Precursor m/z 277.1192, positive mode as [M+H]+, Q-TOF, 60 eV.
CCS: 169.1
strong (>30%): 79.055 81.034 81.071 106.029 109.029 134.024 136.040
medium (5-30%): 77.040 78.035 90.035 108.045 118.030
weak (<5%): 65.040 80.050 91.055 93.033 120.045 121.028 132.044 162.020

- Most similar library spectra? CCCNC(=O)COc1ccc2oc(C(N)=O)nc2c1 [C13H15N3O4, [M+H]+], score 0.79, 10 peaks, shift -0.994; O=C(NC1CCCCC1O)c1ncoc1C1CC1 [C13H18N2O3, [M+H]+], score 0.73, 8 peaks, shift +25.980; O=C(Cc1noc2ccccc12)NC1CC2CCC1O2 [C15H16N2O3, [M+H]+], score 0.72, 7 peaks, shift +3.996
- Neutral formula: C14H16N2O4
- Major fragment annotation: 136.040 C7H6NO2+; 134.024 C7H4NO2+; 108.045 C6H6NO+; 106.029 C6H4NO+; 81.071 C6H9+; 81.034 C5H5O+; 79.055 C6H7+; 77.040 C6H5+
- Which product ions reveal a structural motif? 77.040 = phenyl
- Annotation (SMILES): NC(=O)c1nc2cc(OCC3CCCOC3)ccc2o1
